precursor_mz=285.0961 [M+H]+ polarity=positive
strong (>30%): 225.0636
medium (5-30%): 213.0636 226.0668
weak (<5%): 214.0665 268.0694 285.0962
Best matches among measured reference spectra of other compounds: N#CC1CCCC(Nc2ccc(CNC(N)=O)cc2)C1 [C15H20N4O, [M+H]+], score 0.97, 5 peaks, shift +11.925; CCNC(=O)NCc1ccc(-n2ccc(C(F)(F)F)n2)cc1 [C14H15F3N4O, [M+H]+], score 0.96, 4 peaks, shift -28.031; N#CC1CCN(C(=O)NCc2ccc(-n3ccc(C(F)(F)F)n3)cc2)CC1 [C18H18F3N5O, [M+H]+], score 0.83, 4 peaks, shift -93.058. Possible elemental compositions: C12H11F3N4O (+1.2 ppm), C9H12F4N4O2 (-2.9 ppm), C14H12N4O3 (-7.5 ppm); 33 CHNOPSFCl formulas within 10 ppm. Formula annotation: C12H11F3N4O. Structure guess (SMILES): NC(=O)NCc1ccc(-n2ccc(C(F)(F)F)n2)cc1. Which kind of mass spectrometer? Bruker timsTOF Pro 2. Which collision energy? 20 eV. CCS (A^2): 169.6.
